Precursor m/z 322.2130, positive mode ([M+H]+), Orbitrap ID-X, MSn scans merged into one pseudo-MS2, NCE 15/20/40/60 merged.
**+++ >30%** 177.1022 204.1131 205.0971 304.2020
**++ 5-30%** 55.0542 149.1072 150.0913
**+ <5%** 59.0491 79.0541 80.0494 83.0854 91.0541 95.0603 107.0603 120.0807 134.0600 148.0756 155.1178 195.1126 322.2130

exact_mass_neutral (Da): 321.2052. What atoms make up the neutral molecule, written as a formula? C17H27N3O3. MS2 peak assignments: 304.2020 C17H26N3O2+; 204.1131 C11H14N3O+; 177.1022 C10H13N2O+. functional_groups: amide, alcohol. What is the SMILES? C(O)C(NC(=O)Cn1nc2c(cc1=O)CCCCC2)C(C)CC.
